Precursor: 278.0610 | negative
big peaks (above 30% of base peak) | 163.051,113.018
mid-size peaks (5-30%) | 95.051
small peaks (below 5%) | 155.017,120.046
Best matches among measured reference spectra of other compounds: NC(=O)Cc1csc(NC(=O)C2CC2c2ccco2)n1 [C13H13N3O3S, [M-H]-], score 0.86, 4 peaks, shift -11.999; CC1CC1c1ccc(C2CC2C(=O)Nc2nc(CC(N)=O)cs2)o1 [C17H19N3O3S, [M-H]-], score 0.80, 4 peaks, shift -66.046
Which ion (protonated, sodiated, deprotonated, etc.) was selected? [M-H]-
Provide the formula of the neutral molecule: C12H13N3O3S
What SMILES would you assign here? NC(=O)Cc1csc(NC(=O)CCc2ccco2)n1
MS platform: Bruker timsTOF Pro 2
Which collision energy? 40 eV
Collision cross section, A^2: 167.2
